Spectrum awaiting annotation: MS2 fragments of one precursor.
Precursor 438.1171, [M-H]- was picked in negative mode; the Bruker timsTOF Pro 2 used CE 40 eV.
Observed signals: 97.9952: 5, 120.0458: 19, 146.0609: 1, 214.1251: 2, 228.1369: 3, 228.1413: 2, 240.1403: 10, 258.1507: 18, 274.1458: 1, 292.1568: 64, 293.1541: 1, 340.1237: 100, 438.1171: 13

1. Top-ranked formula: C19H25N3O5S2
2. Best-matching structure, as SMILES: O=C(c1ccc(S(=O)(=O)Nc2nccs2)cc1)N1CCC(CCO)(CCO)CC1
